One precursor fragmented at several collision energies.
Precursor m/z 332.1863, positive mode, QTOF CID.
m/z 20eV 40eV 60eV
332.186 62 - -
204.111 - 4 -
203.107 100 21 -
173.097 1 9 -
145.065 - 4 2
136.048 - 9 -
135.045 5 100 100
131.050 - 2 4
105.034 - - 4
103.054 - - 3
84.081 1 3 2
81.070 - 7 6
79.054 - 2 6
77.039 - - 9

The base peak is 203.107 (C13H15O2+) when the collision energy is low and 135.045 (C8H7O2+) when it is high.
adduct	[M+H]+
fragments	203.107 C13H15O2+, 135.045 C8H7O2+
formula	C19H25NO4
smiles	O=C(N1CCC(O)CC1)C1(c2ccc3c(c2)OCO3)CCCCC1
